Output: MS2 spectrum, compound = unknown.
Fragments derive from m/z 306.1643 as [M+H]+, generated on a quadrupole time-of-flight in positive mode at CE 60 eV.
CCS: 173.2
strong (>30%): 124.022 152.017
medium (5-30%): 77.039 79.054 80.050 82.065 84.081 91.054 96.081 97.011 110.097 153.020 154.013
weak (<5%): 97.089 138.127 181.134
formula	C16H23N3OS
smiles	CN1CCCC1C1CCCN1C(=O)c1csc(C2CC2)n1
